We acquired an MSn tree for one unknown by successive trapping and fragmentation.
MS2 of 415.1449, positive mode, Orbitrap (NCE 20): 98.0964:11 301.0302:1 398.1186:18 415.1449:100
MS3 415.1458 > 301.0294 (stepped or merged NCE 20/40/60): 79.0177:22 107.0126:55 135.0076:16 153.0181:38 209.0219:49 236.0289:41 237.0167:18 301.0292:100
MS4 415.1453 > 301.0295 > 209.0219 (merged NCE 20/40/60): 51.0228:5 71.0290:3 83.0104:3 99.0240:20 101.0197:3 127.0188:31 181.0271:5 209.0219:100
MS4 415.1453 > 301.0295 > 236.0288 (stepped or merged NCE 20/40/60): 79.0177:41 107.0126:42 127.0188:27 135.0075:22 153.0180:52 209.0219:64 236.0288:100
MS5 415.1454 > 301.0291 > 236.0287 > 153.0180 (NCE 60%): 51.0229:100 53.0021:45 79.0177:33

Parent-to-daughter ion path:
C17H21F6N2O3+ -(C6H14N2)-> C11H7F6O3+
{"adduct": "[M+H]+", "formula": "C17H20F6N2O3", "smiles": "O=C(NCC1CCCCN1)c1cc(OCC(F)(F)F)ccc1OCC(F)(F)F", "name": "flecainide"}
